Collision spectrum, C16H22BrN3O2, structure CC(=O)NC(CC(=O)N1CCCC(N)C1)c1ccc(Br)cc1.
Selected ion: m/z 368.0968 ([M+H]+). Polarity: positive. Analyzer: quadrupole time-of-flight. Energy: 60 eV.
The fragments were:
- high (30-100%): 102.0470,180.9657 [C8H6Br+],183.9757 [C7H7BrN+]
- mid (5-30%): 82.0657 [C5H8N+],84.0819 [C5H10N+],99.0926 [C5H11N2+],130.0415,156.9652 [C6H6Br+],208.9596 [C9H6BrO+]
- low (0-5%): 100.0767 [C5H10NO+]
Ion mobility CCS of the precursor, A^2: 183.3
